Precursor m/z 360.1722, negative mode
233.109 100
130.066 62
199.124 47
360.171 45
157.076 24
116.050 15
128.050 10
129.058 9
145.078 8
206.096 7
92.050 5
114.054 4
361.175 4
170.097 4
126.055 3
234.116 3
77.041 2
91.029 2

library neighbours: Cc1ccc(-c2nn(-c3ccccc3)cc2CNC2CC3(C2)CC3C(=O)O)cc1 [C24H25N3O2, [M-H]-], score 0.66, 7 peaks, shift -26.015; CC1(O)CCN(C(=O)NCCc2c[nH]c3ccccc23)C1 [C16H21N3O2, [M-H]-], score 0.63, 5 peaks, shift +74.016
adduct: [M-H]-
formula: C22H23N3O2
fragments: 233.109 C16H13N2-; 157.076 C10H9N2-; 128.050 C9H6N-
name: 1-{[3-(2-methylphenyl)-1-phenyl-1H-pyrazol-4-yl]methyl}pyrrolidine-3-carboxylic acid
smiles: Cc1ccccc1-c1nn(-c2ccccc2)cc1CN1CCC(C(=O)O)C1
instrument: Bruker timsTOF Pro 2
collision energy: 40 eV
ccs: 196.1
